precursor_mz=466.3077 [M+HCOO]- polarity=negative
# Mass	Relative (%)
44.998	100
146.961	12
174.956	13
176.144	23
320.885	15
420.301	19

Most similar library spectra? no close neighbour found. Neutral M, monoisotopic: 421.3093. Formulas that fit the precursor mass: C27H39N3O (+0.4 ppm), C17H37F2N9O (+1.4 ppm), C22H39F4N3 (+3.5 ppm), C26H44ClNO (-3.9 ppm); 11 CHNOPSFCl formulas within 5 ppm. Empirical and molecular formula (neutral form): C27H39N3O. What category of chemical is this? N-phenylureas. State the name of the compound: Nevanimibe. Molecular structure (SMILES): CC(C)c1cccc(C(C)C)c1NC(=O)NCC1(c2ccc(N(C)C)cc2)CCCC1. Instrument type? Orbitrap ID-X, MSn scans merged into one pseudo-MS2. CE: NCE 15/20/40/60 merged.
